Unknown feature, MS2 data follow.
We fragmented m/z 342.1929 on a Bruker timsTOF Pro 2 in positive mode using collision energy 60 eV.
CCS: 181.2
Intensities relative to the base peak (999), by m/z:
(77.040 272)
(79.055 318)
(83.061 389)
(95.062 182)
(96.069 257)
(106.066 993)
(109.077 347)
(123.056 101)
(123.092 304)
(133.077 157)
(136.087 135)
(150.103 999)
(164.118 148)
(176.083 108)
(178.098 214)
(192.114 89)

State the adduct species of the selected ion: [M+H]+. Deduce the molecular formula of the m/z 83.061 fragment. C4H7N2+. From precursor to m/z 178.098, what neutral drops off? C9H12N2O. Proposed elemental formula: C18H23N5O2. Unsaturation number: 10. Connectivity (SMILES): CN1C(=O)CCC(NC(=O)c2[nH]ccc2C2CC2)C1c1nccn1C.
